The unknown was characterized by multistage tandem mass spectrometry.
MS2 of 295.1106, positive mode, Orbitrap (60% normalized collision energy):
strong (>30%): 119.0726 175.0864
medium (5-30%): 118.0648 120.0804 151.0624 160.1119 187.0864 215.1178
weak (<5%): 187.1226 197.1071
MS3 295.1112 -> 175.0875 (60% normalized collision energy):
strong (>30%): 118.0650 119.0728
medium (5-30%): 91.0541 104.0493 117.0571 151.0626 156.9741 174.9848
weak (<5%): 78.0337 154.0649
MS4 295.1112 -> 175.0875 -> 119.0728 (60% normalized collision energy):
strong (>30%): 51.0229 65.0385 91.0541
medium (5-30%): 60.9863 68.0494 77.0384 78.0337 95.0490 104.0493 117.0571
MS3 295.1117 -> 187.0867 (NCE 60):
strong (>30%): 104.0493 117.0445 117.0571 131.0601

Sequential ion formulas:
C14H19N2O3S+ -(C4H8O2S)-> C10H11N2O+ -(C2H2NO)-> C8H9N+
C14H19N2O3S+ -(C3H8O2S)-> C11H11N2O+
Fragmented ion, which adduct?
[M+H]+
Empirical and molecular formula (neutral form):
C14H18N2O3S
Give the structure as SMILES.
CS(=O)(=O)C1CCN(C(=O)c2ccnc(C3CC3)c2)C1
